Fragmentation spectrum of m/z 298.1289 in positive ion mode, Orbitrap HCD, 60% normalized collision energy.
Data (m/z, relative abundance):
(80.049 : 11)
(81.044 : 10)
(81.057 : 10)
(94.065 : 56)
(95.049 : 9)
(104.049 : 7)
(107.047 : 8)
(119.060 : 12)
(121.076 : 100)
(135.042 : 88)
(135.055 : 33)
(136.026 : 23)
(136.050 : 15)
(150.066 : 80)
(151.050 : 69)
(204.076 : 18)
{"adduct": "[M+H]+", "precursor_ion": "C15H16N5O2+", "formula": "C15H15N5O2", "smiles": "c1(-c2ccc(OC)nc2)noc(C2CCc3[nH]ncc3C2)n1"}
